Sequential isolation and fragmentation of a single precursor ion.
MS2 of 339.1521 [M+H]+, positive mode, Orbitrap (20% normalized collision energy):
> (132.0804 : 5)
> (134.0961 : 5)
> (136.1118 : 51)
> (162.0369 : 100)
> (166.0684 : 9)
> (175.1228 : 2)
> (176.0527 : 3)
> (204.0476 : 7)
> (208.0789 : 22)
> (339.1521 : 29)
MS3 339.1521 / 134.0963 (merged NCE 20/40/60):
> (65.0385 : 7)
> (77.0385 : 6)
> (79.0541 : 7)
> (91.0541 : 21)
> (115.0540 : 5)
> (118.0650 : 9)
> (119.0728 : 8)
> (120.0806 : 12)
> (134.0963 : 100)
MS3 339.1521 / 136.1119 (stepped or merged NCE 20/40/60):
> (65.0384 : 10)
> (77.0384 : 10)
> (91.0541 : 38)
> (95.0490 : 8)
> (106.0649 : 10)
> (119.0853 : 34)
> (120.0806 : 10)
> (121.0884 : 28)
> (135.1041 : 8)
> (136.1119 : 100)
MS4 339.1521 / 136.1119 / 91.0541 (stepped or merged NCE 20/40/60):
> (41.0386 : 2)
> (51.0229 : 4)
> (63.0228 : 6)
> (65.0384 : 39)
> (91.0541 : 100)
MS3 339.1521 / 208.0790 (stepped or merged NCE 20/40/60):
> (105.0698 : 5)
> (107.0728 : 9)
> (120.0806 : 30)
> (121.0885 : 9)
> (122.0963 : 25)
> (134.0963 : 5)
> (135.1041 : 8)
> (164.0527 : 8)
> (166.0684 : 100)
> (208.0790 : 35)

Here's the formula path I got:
C20H23N2OS+, minus C11H11NOS gives C9H12N+
C20H23N2OS+, minus C11H9NOS gives C9H14N+, minus C2H7N gives C7H7+
C20H23N2OS+, minus C9H9N gives C11H14NOS+
- What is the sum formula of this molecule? C20H22N2OS
- Structure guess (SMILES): Cc1cc(C)c(NC(=O)CSc2cn(C)c3ccccc23)c(C)c1
